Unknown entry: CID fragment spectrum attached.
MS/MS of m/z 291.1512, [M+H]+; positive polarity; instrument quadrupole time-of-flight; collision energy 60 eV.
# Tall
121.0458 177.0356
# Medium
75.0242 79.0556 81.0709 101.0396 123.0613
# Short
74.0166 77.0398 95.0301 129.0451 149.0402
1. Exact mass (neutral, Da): 290.1431
2. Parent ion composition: C16H20FN2O2+
3. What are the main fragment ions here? 177.0356 C10H6FO2+; 123.0613 C8H8F+; 121.0458 C8H6F+; 81.0709 C6H9+
4. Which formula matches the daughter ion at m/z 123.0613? C8H8F+
5. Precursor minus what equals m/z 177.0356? C6H14N2
6. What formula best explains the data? C16H19FN2O2
7. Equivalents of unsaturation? 8
8. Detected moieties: amide; primary amine; benzene ring; furan; aryl fluoride
9. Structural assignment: Cc1ccc(F)c2oc(C(=O)NC3(CN)CCCC3)cc12
